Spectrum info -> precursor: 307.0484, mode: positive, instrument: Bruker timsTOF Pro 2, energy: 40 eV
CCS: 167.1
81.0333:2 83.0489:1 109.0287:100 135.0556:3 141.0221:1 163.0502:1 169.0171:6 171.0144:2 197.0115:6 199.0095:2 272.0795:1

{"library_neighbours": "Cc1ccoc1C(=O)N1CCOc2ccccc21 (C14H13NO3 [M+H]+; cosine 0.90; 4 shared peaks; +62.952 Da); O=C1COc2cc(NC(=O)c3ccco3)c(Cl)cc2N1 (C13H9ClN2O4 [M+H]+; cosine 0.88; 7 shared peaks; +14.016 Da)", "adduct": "[M+H]+", "formula": "C14H11ClN2O4", "precursor_ion": "C14H12ClN2O4+", "smiles": "Cc1ccoc1C(=O)Nc1cc2c(cc1Cl)NC(=O)CO2", "name": "N-(6-chloro-3-oxo-3,4-dihydro-2H-1,4-benzoxazin-7-yl)-3-methylfuran-2-carboxamide"}
